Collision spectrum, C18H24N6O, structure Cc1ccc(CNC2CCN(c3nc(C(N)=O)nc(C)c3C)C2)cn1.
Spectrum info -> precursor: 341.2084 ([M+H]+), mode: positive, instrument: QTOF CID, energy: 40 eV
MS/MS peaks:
strong (>30%): 106.0655 [C7H8N+]
medium (5-30%): 163.0986 [C8H11N4+] 174.1032 [C10H12N3+] 191.0935 [C9H11N4O+] 191.1298 [C10H15N4+] 207.1134 219.1248 [C11H15N4O+] 236.1514 [C11H18N5O+]
